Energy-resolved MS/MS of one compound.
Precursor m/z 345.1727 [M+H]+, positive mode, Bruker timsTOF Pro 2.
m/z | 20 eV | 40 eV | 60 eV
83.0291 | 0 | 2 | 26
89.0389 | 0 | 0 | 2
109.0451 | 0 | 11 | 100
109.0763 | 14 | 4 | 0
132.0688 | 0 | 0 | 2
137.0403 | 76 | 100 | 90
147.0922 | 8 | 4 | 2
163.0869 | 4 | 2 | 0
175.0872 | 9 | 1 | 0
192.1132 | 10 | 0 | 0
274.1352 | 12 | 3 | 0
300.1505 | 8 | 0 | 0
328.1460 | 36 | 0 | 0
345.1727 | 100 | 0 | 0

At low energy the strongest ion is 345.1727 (C18H22FN4O2+), but at high energy 109.0451 (C7H6F+) outgrows it.
FRAGMENTS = 328.1460 C18H19FN3O2+, 274.1352 C15H17FN3O+, 192.1132 C10H14N3O+, 137.0403 C8H6FO+, 109.0763 C6H9N2+, 109.0451 C7H6F+
FORMULA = C18H21FN4O2
NAME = (3R,4S)-4-(1,5-dimethyl-1H-pyrazol-4-yl)-1-(2-fluoro-3-methylbenzoyl)pyrrolidine-3-carboxamide
SMILES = Cc1cccc(C(=O)N2CC(C(N)=O)C(c3cnn(C)c3C)C2)c1F
